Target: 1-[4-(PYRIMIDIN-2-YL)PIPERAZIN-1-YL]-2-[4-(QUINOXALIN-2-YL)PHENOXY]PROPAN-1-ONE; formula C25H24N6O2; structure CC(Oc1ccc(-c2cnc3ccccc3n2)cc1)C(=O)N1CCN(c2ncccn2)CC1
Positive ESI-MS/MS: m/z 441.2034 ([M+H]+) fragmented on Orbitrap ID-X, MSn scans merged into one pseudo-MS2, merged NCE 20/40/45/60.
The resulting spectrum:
dominant [>30%] | 122.0711 [C6H8N3+] 221.1074 [C15H13N2+] 223.0866 [C14H11N2O+] 249.1022 [C16H13N2O+] 441.2030 [C25H25N6O2+]
intermediate [5-30%] | 68.0493 [C4H6N+] 80.0493 [C5H6N+] 96.0554 [C4H6N3+] 97.0395 120.0554 [C6H6N3+] 121.0632 [C6H7N3+] 129.0446 [C8H5N2+] 130.0398 [C7H4N3+] 148.0867 [C8H10N3+] 163.0977 [C8H11N4+] 165.1132 [C8H13N4+] 191.1287 [C10H15N4+] 205.0761 [C14H9N2+] 206.0839 [C14H10N2+] 234.0791
